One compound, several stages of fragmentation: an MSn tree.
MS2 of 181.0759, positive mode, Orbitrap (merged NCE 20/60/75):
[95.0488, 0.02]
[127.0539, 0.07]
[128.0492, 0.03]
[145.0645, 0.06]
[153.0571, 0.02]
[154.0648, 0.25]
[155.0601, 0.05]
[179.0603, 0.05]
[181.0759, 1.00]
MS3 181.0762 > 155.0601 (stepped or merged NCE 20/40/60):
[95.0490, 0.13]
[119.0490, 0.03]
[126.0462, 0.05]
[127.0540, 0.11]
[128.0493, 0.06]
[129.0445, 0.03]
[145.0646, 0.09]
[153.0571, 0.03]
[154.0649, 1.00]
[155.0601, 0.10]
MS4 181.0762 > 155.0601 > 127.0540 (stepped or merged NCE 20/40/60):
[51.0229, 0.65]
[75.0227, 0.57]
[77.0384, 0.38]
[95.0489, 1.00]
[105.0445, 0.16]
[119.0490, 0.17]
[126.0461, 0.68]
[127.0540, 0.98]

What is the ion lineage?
C12H9N2+ -(C2H2)-> C10H7N2+ -(N2)-> C10H7+
ADDUCT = [M+H]+
FORMULA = C12H8N2
NAME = 1,10-phenanthroline
SMILES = c1cnc2c(c1)ccc1cccnc12
